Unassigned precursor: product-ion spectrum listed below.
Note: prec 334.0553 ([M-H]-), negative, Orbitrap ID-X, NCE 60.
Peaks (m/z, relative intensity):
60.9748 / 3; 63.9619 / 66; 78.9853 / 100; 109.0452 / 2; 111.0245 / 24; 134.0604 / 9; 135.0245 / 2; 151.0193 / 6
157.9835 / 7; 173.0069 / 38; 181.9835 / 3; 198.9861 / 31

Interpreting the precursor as [M-H]- gives M = 334.0553 + 1.0073, i.e. 335.0626 Da.
Taking C16H14FNO4S from the 45 candidates at 5 ppm (-0.5 ppm error, RDBE 10).
Reading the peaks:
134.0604 C8H8NO-, loss of C8H5FO3S
78.9853 CH3O2S-, loss of C15H10FNO2
63.9619 O2S-, loss of C16H13FNO2
60.9748 CHOS-, loss of C15H12FNO3
Match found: C16H14FNO4S / c1(NC(=O)CS(=O)(=O)c2ccc(F)cc2)cccc(C(C)=O)c1
